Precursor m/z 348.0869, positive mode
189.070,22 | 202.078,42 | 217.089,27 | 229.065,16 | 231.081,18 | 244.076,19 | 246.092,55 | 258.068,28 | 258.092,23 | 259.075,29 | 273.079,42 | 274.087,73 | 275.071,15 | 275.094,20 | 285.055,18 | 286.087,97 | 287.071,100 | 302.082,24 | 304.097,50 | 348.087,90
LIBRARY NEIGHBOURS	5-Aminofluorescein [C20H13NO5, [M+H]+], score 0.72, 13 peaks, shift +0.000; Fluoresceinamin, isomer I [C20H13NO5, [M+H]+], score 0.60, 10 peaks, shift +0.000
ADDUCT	[M+H]+
FORMULA	C20H13NO5
FRAGMENTS	304.097 C19H14NO3+; 287.071 C19H11O3+; 286.087 C19H12NO2+; 274.087 C18H12NO2+; 273.079 C18H11NO2+
SMILES	Nc1ccc2c(c1)C1(OC2=O)c2ccc(O)cc2Oc2cc(O)ccc21
NAME	6-Aminofluorescein
INSTRUMENT	Orbitrap ID-X, MSn scans merged into one pseudo-MS2
COLLISION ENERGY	stepped or merged NCE 20/40/60/75
